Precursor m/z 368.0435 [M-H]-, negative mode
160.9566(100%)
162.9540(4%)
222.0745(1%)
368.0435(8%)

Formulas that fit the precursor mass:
C15H16Cl2F3NO2 (-0.7 ppm), C13H17F2NO5S2 (-2.3 ppm), C9H20ClNO10S (+3.1 ppm), C11H20Cl2F2NO4P (+8.9 ppm); 149 CHNOPSFCl formulas within 10 ppm
Formula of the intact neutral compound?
C15H16Cl2F3NO2
What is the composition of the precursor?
C15H15Cl2F3NO2-
RDBE:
6
Structure, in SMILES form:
O=C(COc1cc(Cl)ccc1Cl)NC1CCCC(C(F)(F)F)C1
Instrument:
Bruker timsTOF Pro 2
Which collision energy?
20 eV
CCS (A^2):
180.1
